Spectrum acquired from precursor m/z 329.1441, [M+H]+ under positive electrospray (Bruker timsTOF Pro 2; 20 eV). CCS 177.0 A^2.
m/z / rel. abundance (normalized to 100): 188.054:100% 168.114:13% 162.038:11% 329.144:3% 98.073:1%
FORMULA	C17H20N4OS
SMILES	CC(C)c1nc(CNC(C)c2nc(-c3ccccc3)cs2)no1
